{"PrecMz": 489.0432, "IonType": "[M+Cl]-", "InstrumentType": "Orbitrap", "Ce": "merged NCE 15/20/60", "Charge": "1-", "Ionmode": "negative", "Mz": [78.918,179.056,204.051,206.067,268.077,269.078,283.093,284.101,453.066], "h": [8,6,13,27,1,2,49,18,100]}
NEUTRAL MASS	454.0753
FORMULA	C20H19BrN6O2
SMILES	Cn1c(=O)c2c(nc(NCc3cccnc3)n2Cc2cccc(Br)c2)n(C)c1=O
